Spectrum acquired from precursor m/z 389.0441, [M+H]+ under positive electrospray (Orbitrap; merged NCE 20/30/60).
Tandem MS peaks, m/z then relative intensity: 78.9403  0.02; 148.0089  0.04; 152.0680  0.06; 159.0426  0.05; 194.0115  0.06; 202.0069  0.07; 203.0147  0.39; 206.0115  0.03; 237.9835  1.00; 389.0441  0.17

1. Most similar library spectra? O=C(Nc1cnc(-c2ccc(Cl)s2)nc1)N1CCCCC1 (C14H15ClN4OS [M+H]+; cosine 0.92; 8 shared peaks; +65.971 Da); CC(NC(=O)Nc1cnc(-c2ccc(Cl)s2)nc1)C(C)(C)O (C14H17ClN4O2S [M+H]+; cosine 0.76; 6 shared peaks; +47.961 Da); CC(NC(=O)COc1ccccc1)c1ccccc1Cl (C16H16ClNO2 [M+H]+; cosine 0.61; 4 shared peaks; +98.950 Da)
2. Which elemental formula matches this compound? C15H12ClF3N4OS
3. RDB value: 10
4. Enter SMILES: O=C(Nc1cnc(-c2ccc(Cl)s2)nc1)N1CC2CC2(C(F)(F)F)C1
